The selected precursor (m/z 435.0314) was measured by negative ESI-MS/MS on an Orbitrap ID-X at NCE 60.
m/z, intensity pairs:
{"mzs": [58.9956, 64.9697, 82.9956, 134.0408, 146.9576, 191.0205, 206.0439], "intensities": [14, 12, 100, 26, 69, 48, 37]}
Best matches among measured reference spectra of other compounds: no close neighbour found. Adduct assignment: [M-H]-. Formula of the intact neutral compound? C19H17FN2O3S3. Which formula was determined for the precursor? C19H16FN2O3S3-. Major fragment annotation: 146.9576 C4H3O2S2-, 82.9956 C4H3S-, 64.9697 HO2S-. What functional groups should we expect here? amide, aniline nitrogen, sulfonamide, thioether, benzene ring, thiophene, aryl fluoride. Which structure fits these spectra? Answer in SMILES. CSc1cccc(NC(=O)c2sccc2S(=O)(=O)N(C)c2ccc(F)cc2)c1.
